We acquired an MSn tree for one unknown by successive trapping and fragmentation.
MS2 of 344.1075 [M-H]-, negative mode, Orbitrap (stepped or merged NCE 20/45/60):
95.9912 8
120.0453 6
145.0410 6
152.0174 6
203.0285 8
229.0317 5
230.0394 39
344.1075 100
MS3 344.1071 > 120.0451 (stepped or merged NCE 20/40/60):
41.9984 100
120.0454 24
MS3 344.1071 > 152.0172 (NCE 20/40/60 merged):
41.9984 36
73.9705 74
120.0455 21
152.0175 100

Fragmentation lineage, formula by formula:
C17H18N3O3S- -(C10H12N2O2S)-> C7H6NO-
formula	C17H19N3O3S
smiles	CCOC(=O)CCCSc1ccc(NC(=O)c2ccccc2)nn1
